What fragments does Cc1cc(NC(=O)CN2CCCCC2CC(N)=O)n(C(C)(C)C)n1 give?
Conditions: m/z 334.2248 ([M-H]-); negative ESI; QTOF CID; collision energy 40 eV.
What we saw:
96.058 58 (C4H6N3-), 122.035 11 (C5H4N3O-), 138.092 2 (C8H12NO-)
153.077 7 (C6H9N4O-), 181.099 6 (C9H13N2O2-), 219.126 98 (C11H15N4O-)
235.156 26 (C12H19N4O-), 261.133 3 (C13H17N4O2-), 275.189 100 (C15H23N4O-)
278.164 19, 291.218 10 (C16H27N4O-), 317.197 2 (C17H25N4O2-)
334.228 12
CCS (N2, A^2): 188.9
